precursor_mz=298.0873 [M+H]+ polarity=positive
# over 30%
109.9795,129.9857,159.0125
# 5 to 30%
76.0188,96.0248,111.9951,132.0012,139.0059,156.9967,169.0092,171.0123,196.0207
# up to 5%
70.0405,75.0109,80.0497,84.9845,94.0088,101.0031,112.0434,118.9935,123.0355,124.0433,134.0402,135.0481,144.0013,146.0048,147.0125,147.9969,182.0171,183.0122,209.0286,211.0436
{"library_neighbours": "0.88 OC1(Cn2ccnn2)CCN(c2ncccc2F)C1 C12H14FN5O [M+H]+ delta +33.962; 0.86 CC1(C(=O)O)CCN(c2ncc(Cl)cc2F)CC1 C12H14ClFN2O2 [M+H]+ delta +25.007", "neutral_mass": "297.0793", "candidate_formulas": "C12H13ClFN5O (+2.6 ppm), C9H16F5NO2S (-7.3 ppm), C9H13F2N3O6 (+9.4 ppm); 42 CHNOPSFCl formulas within 10 ppm", "formula": "C12H13ClFN5O", "precursor_ion": "C12H14ClFN5O+", "rdbe": "8", "smiles": "N1(c2ncc(Cl)cc2F)CCC(O)(Cn2ccnn2)C1", "name": "1-(5-chloro-3-fluoropyridin-2-yl)-3-[(1H-1,2,3-triazol-1-yl)methyl]pyrrolidin-3-ol", "instrument": "Bruker timsTOF Pro 2", "collision_energy": "60 eV", "ccs": "158.3"}
